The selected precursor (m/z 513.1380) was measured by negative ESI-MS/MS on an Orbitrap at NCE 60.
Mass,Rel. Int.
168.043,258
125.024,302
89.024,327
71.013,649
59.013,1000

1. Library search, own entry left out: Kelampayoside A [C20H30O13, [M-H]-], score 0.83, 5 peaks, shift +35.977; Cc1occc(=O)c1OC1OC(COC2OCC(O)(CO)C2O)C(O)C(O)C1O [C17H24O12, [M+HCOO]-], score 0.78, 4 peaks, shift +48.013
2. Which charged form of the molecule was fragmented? [M+Cl]-
3. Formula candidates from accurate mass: C20H30O13 (-0.1 ppm), C15H33ClFN6O4PS (-1.7 ppm), C11H28F5N8O3PS (+4.8 ppm); 162 CHNOPSFCl formulas within 5 ppm
4. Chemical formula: C20H30O13
5. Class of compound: Carbohydrates and carbohydrate conjugates
6. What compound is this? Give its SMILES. COc1cc(OC2OC(COC3OCC(O)C(O)C3O)C(O)C(O)C2O)cc(OC)c1OC
7. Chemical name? (2R,3S,4S,5R,6S)-2-[(3,4,5-trihydroxyoxan-2-yl)oxymethyl]-6-(3,4,5-trimethoxyphenoxy)oxane-3,4,5-triol
